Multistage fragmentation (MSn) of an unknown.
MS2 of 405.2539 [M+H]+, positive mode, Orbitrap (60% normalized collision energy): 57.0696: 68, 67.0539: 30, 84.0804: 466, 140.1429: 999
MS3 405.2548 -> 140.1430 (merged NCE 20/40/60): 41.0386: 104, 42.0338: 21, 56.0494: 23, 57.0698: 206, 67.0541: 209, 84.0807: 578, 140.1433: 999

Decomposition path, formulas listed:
C26H33N2O2+ -(C17H15NO2)-> C9H18N+
{"formula": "C26H32N2O2", "smiles": "CC(C)CN1C(=O)c2ccccc2C(C(=O)NCCc2ccccc2)C12CCCC2", "name": "EiM08-30860"}
